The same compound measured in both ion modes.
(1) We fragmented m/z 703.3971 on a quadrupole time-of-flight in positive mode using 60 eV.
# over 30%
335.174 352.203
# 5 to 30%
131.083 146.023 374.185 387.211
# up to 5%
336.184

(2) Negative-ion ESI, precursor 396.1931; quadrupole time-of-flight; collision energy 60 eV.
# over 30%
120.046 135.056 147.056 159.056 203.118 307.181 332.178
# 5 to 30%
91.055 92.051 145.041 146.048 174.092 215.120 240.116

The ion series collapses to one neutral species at 351.1949 from 703.3971 as [2M+H]+, 351.1949 from 396.1931 as [M+HCOO]-.
- Based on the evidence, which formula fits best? C21H25N3O2
- Which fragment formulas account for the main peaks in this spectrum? from the [M+HCOO]- precursor, 332.178 C21H22N3O-; 307.181 C20H23N2O-; 203.118 C12H15N2O-; 159.056 C9H7N2O-; 147.056 C8H7N2O-
- SMILES: NC(=O)Nc1cccc(C(=O)N2CCC(CCc3ccccc3)CC2)c1
